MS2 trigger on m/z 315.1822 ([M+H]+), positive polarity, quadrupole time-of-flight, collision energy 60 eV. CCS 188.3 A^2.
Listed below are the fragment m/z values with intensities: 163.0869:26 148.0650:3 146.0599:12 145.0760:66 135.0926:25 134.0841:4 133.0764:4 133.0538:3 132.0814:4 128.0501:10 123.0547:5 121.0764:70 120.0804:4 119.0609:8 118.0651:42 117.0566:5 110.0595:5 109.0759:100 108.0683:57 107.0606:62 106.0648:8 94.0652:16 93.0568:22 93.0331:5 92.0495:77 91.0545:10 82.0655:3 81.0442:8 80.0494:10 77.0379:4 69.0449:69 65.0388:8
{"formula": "C17H22N4O2", "smiles": "CC(C)CC(=O)Nc1ccc(NC(=O)CCn2cccn2)cc1"}
